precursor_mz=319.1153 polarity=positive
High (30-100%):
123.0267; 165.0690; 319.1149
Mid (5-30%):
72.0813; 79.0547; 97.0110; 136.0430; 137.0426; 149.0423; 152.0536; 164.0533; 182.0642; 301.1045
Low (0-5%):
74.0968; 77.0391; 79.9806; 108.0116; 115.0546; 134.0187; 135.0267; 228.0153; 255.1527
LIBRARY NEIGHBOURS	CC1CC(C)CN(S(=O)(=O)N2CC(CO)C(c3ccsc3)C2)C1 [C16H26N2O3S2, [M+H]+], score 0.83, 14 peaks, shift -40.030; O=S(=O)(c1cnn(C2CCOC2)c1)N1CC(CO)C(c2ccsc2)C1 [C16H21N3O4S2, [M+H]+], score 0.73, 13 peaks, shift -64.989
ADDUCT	[M+H]+
CANDIDATE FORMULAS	C12H22Cl2F2N2O (+0.9 ppm), C13H22N2O3S2 (+2.6 ppm), C9H18F3N4O3P (+3.7 ppm); 60 CHNOPSFCl formulas within 10 ppm
FORMULA	C13H22N2O3S2
FRAGMENTS	301.1045 C13H21N2O2S2+; 182.0642 C9H12NOS+; 165.0690 C5H13N2O2S+; 149.0423 C9H9S+; 137.0426 C8H9S+; 136.0430 C4H10NO2S+; 123.0267 C7H7S+; 97.0110 C5H5S+
SMILES	CCN(CC)S(=O)(=O)N1CC(CO)C(c2ccsc2)C1
NAME	N,N-diethyl-3-(hydroxymethyl)-4-(thiophen-3-yl)pyrrolidine-1-sulfonamide
INSTRUMENT	Bruker timsTOF Pro 2
COLLISION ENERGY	20/40/60 eV combined
CCS	168.0
